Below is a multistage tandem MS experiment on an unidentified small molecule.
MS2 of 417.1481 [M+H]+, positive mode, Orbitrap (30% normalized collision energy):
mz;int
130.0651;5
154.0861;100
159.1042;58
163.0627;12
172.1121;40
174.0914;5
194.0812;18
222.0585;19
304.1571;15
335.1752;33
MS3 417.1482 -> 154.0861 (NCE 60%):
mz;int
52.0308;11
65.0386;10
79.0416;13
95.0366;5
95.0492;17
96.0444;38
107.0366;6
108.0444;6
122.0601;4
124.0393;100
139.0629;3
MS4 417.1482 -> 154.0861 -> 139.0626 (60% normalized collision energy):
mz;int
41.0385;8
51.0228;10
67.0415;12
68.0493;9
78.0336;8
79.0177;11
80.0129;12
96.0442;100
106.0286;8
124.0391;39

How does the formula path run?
C21H25N2O5S+ -(C13H13NO3S)-> C8H12NO2+ -(CH3)-> C7H9NO2+
Formula	C21H24N2O5S
Smiles	CCCn1cc(S(=O)(=O)CC(=O)Nc2ccc(OC)cc2OC)c2ccccc21
